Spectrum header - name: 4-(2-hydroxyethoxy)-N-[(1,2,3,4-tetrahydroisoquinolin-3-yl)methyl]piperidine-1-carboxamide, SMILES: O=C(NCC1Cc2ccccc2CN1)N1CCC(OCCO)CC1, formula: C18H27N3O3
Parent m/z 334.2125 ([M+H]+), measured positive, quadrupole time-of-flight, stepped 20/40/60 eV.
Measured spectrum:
over 30%	105.0704 [C8H9+], 146.1185 [C7H16NO2+], 189.1030 [C11H13N2O+], 334.2129 [C18H28N3O3+]
5 to 30%	84.0817 [C5H10N+], 85.0403 [C3H5N2O+], 117.0706 [C9H9+], 129.0704 [C10H9+], 144.0813 [C10H10N+], 146.0972 [C10H12N+]
up to 5%	143.0736 [C10H9N+]
